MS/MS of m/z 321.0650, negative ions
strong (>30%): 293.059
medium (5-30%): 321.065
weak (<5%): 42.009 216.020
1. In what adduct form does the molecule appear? [M-H]-
2. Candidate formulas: C7H17Cl2FN6O3 (-0.1 ppm), C15H15ClN2O4 (+0.8 ppm), C10H20F2O5S2 (+0.8 ppm), C16H11ClN6 (-3.4 ppm), C12H22Cl2F2OS (-4.3 ppm); 42 CHNOPSFCl formulas within 5 ppm
3. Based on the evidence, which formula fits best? C16H11ClN6
4. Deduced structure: Clc1ccccc1-c1[nH]ncc1-c1nnnn1-c1ccccc1
5. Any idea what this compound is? 5-[5-(2-chlorophenyl)-1H-pyrazol-4-yl]-1-phenyl-1H-tetraazole
6. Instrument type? Orbitrap ID-X
7. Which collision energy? 20% (normalized)
